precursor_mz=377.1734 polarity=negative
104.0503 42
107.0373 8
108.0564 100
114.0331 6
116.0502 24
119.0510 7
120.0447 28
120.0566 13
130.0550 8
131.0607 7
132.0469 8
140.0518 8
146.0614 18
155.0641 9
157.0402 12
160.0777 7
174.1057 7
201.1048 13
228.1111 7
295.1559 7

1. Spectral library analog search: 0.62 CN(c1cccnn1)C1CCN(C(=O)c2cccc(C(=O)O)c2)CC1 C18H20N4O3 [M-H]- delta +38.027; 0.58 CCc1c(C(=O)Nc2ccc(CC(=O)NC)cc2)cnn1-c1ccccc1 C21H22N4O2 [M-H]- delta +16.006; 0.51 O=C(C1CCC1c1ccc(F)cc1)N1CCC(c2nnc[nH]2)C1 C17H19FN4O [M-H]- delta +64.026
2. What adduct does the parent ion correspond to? [M-H]-
3. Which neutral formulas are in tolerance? C20H22N6O2 (+0.7 ppm), C14H30ClF3N4S (-6.6 ppm), C14H26F4N2O5 (+7.6 ppm), C18H29F2O4P (+9.3 ppm); 82 CHNOPSFCl formulas within 10 ppm
4. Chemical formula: C20H22N6O2
5. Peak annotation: 146.0614 C9H8NO-; 120.0447 C7H6NO-; 116.0502 C8H6N-; 108.0564 C5H6N3-; 104.0503 C7H6N-
6. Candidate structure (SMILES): C(=O)(NC1CCCN(c2ccc(C)nn2)C1)c1ccc(-n2cc[nH]c2=O)cc1
7. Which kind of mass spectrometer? Bruker timsTOF Pro 2
8. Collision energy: 60 eV
9. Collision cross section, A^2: 193.4
